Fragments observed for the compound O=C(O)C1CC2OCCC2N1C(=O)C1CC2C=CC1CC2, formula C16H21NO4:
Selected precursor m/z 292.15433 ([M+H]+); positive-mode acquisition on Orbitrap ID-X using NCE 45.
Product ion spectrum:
Large | 107.08527 [C8H11+]	79.05393 [C6H7+]	112.07546 [C6H10NO+]
Medium | 158.08112 [C7H12NO3+]	135.08029 [C9H11O+]	94.06491 [C6H8N+]
Small | 95.04885 [C6H7O+]	156.06545 [C7H10NO3+]
